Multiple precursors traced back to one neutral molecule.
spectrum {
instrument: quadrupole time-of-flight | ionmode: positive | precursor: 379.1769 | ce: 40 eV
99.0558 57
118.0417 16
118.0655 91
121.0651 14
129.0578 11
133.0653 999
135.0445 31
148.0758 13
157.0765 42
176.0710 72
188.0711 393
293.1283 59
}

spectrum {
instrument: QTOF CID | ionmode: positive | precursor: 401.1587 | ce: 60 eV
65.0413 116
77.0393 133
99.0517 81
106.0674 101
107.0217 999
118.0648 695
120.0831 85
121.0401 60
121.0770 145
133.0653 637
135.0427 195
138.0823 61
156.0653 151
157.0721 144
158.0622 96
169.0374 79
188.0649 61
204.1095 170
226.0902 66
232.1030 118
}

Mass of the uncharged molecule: 378.1696 from 379.1769 as [M+H]+; 378.1695 from 401.1587 as [M+Na]+.
Q: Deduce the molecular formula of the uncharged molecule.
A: C21H22N4O3
Q: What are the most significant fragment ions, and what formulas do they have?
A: from the [M+H]+ precursor, 293.1283 C18H17N2O2+, 188.0711 C11H10NO2+, 176.0710 C10H10NO2+, 118.0655 C8H8N+, 99.0558 C4H7N2O+
Q: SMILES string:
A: COc1ccc(-c2cnc(CNc3ccccc3CN3CCNC3=O)o2)cc1
